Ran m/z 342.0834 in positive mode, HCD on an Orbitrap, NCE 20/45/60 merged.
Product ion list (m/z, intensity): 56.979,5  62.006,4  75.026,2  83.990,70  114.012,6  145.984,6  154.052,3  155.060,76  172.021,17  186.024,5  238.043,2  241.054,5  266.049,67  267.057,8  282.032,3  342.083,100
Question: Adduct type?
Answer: [M+H]+
Question: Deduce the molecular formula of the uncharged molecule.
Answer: C16H15N5S2
Question: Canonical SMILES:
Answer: CC(C)SCc1nnc2sc(-c3cccc4cccnc34)nn12
